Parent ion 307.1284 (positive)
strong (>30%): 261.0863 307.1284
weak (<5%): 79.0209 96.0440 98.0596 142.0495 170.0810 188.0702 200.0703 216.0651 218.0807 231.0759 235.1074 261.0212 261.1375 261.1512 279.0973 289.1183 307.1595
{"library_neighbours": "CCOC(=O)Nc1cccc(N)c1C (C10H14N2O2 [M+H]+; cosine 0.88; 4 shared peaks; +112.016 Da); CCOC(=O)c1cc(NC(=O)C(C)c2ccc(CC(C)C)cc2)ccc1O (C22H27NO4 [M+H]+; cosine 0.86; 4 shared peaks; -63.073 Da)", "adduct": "[M+H]+", "candidate_formulas": "C15H18N2O5 (-1.5 ppm), C14H24FO2PS (-2.4 ppm), C14H21F2O3P (+4.9 ppm); 19 CHNOPSFCl formulas within 5 ppm", "formula": "C15H18N2O5", "neutral_losses": "C2H6O (ethanol) to 261.0863", "groups": "lactam; carbamate; benzene ring", "smiles": "CCOC(=O)NCC1CC(=O)N(c2ccc3c(c2)OCO3)C1", "instrument": "Orbitrap ID-X", "collision_energy": "NCE 20"}
